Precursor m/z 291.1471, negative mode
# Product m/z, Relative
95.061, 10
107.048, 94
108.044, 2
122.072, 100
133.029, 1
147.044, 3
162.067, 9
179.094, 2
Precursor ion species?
[M-H]-
Which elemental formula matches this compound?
C14H20N4O3
SMILES:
CCc1ncc(NC(=O)CN2CCCCC(O)C2=O)cn1
Instrument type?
Bruker timsTOF Pro 2
Collision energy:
60 eV
CCS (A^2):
193.9
